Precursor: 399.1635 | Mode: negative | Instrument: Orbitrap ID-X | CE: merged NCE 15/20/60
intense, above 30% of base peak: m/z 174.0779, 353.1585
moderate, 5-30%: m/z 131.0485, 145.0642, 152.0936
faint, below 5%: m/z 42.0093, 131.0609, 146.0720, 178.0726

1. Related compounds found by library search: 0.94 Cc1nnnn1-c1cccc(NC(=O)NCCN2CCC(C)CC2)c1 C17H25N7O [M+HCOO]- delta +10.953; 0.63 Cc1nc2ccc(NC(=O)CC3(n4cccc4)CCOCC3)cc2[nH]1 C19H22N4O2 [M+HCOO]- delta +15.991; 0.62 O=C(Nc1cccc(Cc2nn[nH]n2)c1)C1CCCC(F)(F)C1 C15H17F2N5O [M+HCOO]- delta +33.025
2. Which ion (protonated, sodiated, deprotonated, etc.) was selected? [M+HCOO]-
3. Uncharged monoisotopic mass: 354.1665
4. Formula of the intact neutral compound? C15H18N10O
5. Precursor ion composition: C16H19N10O3-
6. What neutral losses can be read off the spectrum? CH2O2 (formic acid from the adduct) to 353.1585
7. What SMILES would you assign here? Cc1nnnn1-c1cccc(NC(=O)NC2CCc3nnnn3CC2)c1
